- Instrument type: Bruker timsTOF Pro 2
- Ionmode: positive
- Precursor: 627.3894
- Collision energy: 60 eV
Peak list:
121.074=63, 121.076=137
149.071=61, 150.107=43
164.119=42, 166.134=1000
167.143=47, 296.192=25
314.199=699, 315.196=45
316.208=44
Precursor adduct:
[2M+H]+
Molecular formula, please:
C17H23N5O
Parent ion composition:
C34H47N10O2+
Peak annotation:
314.199 C17H24N5O+; 166.134 C9H16N3+; 121.076 C7H9N2+
Proposed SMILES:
C1(Cc2ncc[nH]2)CCN(C(=O)C2CCc3[nH]ncc3C2)CC1
